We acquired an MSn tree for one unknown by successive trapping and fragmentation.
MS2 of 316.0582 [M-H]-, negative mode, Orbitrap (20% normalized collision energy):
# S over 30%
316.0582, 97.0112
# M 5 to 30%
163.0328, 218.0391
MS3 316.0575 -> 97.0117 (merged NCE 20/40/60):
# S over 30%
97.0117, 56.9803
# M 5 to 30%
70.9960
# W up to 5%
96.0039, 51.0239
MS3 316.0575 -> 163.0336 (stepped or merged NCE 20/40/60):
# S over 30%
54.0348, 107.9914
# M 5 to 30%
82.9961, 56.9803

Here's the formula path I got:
C15H14N3OS2- -(C10H9N3OS)-> C5H5S-
C15H14N3OS2- -(C7H7NOS)-> C8H7N2S-
{"formula": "C15H15N3OS2", "smiles": "Cc1csc(C(=O)NCc2cc(-c3cccs3)nn2C)c1"}
